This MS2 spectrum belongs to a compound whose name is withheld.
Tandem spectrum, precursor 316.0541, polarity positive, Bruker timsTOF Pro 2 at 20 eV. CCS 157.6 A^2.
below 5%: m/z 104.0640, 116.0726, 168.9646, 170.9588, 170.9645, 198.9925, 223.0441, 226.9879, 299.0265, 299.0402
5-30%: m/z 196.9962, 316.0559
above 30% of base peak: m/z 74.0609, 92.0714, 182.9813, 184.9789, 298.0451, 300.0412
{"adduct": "[M+H]+", "formula": "C13H18BrNO3", "groups": "amide; alcohol; benzene ring; aryl bromide", "smiles": "CC(CC(=O)NC(CO)CO)c1ccccc1Br"}
